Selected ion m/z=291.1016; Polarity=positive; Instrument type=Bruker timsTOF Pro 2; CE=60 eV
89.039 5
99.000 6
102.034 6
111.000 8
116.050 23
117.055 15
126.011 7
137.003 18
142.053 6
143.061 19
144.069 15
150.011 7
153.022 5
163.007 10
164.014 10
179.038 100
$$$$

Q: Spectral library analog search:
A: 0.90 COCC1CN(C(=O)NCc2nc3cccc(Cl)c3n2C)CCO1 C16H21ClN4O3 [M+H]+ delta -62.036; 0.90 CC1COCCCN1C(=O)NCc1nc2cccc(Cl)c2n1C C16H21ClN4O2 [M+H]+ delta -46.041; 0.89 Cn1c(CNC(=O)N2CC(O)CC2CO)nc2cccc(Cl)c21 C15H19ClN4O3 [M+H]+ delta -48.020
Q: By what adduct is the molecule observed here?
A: [M+H]+
Q: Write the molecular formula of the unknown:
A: C14H15ClN4O
Q: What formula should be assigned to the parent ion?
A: C14H16ClN4O+
Q: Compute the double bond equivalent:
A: 9
Q: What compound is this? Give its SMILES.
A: n1(C)c(CNC(=O)N2CC(=C)C2)nc2cccc(Cl)c21
Q: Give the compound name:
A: N-[(7-chloro-1-methyl-1H-1,3-benzodiazol-2-yl)methyl]-3-methylideneazetidine-1-carboxamide
